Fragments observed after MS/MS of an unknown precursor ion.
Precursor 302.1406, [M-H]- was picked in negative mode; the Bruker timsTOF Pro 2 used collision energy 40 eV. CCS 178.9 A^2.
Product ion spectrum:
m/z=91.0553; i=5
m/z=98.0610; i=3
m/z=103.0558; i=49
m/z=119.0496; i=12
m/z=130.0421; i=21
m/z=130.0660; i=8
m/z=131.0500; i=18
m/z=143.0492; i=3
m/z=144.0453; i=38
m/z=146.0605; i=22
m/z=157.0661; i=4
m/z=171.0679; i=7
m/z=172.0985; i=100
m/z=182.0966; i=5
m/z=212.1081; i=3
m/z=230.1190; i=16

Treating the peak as [M-H]- leaves a neutral of 302.1406 + 1.0073 = 303.1479 Da.
Formula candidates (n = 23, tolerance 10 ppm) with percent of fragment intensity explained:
C18H17N5 -1.7 ppm, 95%
C17H21NO4 +2.7 ppm, 100%
C15H18FN5O -5.5 ppm, 100%
Tied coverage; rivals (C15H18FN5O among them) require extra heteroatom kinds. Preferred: C17H21NO4, +2.7 ppm, RDBE 8.
Main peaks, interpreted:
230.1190 C14H16NO2-, loss of C3H4O2
172.0985 C8H14NO3-, loss of C9H6O
146.0605 C9H8NO-, loss of C8H12O3
144.0453 C9H6NO-, loss of C8H14O3
131.0500 C9H7O-, loss of C8H13NO3
130.0421 C9H6O-, loss of C8H14NO3
103.0558 C8H7-, loss of C9H13NO4
It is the C17H21NO4 compound drawn as O=C(O)CCN(CC1CCCO1)C(=O)C1Cc2ccccc21.
